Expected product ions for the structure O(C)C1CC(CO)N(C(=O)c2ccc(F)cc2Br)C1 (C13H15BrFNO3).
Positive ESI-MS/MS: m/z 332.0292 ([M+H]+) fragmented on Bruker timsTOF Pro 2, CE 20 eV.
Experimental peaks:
| Product m/z | abundance [%] | assignment |
| :-: | :-: | :-: |
| 82.066 | 4 | C5H8N+ |
| 114.092 | 28 | C6H12NO+ |
| 200.935 | 100 | C7H3BrFO+ |
| 281.992 | 3 | C12H10BrFNO+ |
| 314.019 | 40 | C13H14BrFNO2+ |
| 332.030 | 63 | C13H16BrFNO3+ |
Ion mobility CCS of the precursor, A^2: 159.4
